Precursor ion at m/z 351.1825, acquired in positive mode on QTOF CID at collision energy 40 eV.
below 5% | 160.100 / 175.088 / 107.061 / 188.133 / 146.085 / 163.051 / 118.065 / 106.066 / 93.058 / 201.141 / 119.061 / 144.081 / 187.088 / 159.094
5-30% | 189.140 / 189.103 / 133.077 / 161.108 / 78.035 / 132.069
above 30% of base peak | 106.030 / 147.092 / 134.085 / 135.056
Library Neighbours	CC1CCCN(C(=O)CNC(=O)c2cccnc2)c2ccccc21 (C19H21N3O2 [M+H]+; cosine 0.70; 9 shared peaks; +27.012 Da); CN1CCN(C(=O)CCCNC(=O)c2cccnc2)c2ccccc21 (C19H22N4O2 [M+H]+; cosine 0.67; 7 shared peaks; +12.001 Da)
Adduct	[M+H]+
Formula	C20H22N4O2
Precursor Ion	C20H23N4O2+
Fragments	147.092 C9H11N2+, 134.085 C8H10N2+, 106.030 C6H4NO+
Smiles	O=C(NCC(=O)N1CCN(CC2CC2)c2ccccc21)c1cccnc1
